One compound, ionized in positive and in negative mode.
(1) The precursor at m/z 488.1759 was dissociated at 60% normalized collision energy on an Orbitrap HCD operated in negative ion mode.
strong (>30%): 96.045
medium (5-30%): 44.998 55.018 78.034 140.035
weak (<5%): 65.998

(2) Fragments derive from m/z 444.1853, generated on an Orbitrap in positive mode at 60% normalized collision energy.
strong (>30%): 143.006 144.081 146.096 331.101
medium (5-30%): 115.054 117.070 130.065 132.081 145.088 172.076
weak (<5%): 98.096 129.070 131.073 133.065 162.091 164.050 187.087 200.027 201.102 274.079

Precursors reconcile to 443.1777 from 488.1759 as [M+HCOO]-; 443.1780 from 444.1853 as [M+H]+.
Give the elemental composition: C24H27ClFN3O2. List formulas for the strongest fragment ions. from the [M+H]+ precursor, 331.101 C18H17ClFN2O+, 146.096 C10H12N+, 144.081 C10H10N+, 143.006 C7H5ClF+, 132.081 C9H10N+. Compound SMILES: O=C(CN1CCc2ccccc2C1C(=O)N1CCCCC1)NCc1ccc(F)cc1Cl. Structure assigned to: N-[(2-CHLORO-4-FLUOROPHENYL)METHYL]-2-[1-(PIPERIDINE-1-CARBONYL)-1,2,3,4-TETRAHYDROISOQUINOLIN-2-YL]ACETAMIDE.
